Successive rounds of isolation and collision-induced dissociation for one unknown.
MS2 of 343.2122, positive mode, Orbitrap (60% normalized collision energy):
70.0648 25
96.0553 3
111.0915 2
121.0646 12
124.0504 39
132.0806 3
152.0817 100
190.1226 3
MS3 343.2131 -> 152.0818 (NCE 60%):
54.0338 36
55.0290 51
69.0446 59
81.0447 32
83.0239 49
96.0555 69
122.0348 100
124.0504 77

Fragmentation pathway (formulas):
C19H27N4O2+ -(C12H17NO)-> C7H10N3O+
What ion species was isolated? [M+H]+
Molecular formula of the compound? C19H26N4O2
Suggested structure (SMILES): CCc1cc(NC(=O)N2CCCC2Cc2cccc(OC)c2)n(C)n1
